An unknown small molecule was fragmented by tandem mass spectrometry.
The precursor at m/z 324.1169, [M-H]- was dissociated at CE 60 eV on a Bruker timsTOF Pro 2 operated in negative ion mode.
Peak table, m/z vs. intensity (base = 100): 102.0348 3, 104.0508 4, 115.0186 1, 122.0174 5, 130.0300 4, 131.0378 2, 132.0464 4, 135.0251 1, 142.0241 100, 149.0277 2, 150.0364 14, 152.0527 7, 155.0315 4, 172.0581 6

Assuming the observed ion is [M-H]-, M is 324.1169 + 1.0073 = 325.1242 Da.
Candidate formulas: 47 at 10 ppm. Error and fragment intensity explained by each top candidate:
C16H21FNO3P -0.4 ppm, 100%
C15H17F2N3O3 +1.2 ppm, 100%
C11H16FN9S +2.6 ppm, 100%
C18H16FN3O2 +4.7 ppm, 100%
C15H17F2N3O3 and C11H16FN9S tie on the fragments. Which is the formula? C15H17F2N3O3 (+1.2 ppm, RDBE 8).
Going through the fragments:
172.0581 C8H8F2NO-, loss of C7H8N2O2
155.0315 C8H5F2O-, loss of C7H11N3O2
150.0364 C8H5FNO-, loss of C7H11FN2O2
130.0300 C8H4NO-, loss of C7H12F2N2O2
Pretty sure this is 1-[2-(2,6-difluoro-4-hydroxyphenyl)ethyl]-3-(5-ethyl-3-methyl-1,2-oxazol-4-yl)urea, C15H17F2N3O3, SMILES CCc1onc(C)c1NC(=O)NCCc1c(F)cc(O)cc1F.
